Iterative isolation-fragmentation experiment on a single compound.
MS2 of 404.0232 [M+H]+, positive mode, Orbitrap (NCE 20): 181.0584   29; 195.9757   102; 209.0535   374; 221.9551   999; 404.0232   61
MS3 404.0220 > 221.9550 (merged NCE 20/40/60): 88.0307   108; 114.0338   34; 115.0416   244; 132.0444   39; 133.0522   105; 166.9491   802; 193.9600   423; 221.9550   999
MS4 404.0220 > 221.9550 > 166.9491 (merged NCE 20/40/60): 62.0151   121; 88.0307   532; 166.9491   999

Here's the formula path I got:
C15H14BrF3N3O2+ -(C6H9F3N2O)-> C9H5BrNO+ -(C2HNO)-> C7H4Br+
1. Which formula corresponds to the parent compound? C15H13BrF3N3O2
2. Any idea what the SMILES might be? O=C(NC1CCN(CC(F)(F)F)C1=O)c1[nH]c2ccccc2c1Br
